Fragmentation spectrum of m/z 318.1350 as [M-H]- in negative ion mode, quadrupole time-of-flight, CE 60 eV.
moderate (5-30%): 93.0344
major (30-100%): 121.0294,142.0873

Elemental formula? C17H21NO5. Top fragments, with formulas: 142.0873 C7H12NO2-, 121.0294 C7H5O2-, 93.0344 C6H5O-. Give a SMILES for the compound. CC1(C(=O)O)CCCN(C(=O)Cc2ccc3c(c2)OCCO3)C1.
